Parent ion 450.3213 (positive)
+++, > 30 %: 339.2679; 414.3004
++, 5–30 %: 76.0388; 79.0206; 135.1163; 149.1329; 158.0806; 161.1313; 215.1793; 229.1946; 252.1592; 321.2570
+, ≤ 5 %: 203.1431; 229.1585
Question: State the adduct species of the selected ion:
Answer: [M+H]+
Question: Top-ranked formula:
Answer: C26H43NO5
Question: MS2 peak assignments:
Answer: 414.3004 C26H40NO3+, 339.2679 C24H35O+, 76.0388 C2H6NO2+
Question: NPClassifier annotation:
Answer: Terpenoids > Steroids
Question: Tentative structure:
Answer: O=C(O)CNC(=O)CCC(C)C1CCC2C3CCC4CC(O)CCC4(C)C3CC(O)C12C
Question: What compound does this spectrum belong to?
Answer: Glycodeoxycholic acid
Question: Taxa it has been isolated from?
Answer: Streptomyces nigra, Caenorhabditis elegans
Question: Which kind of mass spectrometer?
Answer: Orbitrap ID-X
Question: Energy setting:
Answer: 20% (normalized)
